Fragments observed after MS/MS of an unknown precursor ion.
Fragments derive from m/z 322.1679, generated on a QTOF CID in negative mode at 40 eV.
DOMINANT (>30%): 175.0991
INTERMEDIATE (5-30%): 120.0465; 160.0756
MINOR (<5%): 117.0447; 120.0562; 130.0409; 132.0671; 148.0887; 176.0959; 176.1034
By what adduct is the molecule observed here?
[M-H]-
Provide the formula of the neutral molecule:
C18H21N5O
Assigned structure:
CCc1nnc(NCCNC(=O)c2ccccc2)c(C#N)c1CC
